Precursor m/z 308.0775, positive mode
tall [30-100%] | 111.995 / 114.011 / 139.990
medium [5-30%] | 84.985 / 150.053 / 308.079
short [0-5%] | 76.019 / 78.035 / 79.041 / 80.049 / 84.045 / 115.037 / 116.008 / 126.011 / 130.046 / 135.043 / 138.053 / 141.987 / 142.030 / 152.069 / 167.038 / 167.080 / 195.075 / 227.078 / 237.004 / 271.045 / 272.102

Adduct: [M+H]+
Neutral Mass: 307.0699
Formula: C12H13ClF3N3O
Fragments: 139.990 C6H3ClNO+, 114.011 C5H5ClN+, 111.995 C5H3ClN+
Smiles: NC1CCC(C(F)(F)F)N(C(=O)c2ccncc2Cl)C1
Instrument: Bruker timsTOF Pro 2
Collision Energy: 40 eV
Ccs: 166.5
